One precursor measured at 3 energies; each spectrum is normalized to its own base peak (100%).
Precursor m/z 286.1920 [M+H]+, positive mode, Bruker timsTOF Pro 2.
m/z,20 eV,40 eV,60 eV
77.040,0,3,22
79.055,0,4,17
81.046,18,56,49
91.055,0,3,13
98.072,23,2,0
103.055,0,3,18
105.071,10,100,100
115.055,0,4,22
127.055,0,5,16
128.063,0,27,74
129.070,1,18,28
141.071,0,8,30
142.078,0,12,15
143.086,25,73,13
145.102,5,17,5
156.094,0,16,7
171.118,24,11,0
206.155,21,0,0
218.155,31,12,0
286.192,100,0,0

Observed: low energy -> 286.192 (C17H24N3O+) base peak; high energy -> 105.071 (C8H9+) base peak.
Assigned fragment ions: 218.155 C14H20NO+; 206.155 C13H20NO+; 171.118 C13H15+; 156.094 C12H12+; 145.102 C11H13+; 143.086 C11H11+; 142.078 C11H10+; 141.071 C11H9+. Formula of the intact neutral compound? C17H23N3O. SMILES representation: Cc1ccccc1C1(CNCc2ncc[nH]2)CCOCC1.
